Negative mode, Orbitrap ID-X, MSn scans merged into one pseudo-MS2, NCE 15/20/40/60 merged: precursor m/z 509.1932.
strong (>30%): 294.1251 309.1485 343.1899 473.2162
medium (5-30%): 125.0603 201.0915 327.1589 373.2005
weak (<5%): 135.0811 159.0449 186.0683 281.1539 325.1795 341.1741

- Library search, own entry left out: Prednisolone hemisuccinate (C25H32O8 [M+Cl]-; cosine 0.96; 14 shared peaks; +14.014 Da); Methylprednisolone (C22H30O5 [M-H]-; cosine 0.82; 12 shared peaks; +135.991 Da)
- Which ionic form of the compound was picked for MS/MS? [M+Cl]-
- What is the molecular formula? C26H34O8
- Canonical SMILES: CC1CC2C(C(O)CC3(C)C2CCC3(O)C(=O)COC(=O)CCC(=O)O)C2(C)C=CC(=O)C=C12
- Identity: Methylprednisolone hemisuccinate
